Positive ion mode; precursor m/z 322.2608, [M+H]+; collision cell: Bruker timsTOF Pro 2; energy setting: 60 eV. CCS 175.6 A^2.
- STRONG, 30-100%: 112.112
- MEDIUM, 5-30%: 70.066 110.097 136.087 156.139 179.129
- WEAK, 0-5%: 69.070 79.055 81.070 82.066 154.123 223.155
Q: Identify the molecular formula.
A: C17H31N5O
Q: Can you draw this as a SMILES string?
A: CC1CCN(CC(O)CN2CCCC(Cn3cncn3)C2)CC1
Q: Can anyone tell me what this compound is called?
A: 1-(4-methylpiperidin-1-yl)-3-{3-[(1H-1,2,4-triazol-1-yl)methyl]piperidin-1-yl}propan-2-ol
